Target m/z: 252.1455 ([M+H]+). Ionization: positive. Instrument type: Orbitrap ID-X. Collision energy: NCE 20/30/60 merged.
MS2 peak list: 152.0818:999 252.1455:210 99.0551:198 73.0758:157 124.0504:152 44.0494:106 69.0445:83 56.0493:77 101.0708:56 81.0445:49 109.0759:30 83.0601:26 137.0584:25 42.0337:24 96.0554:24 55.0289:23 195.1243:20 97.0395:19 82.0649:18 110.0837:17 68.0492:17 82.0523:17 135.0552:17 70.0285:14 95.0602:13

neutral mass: 251.1382
precursor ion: C11H18N5O2+
fragments: 152.0818 C7H10N3O+, 124.0504 C5H6N3O+, 101.0708 C4H9N2O+, 99.0551 C4H7N2O+, 73.0758 C3H9N2+, 69.0445 C3H5N2+, 56.0493 C3H6N+, 44.0494 C2H6N+
formula: C11H17N5O2
rdbe: 6
groups: lactam, urea, piperazine, pyrazole
smiles: CCc1nn(C)cc1NC(=O)N1CCNC(=O)C1
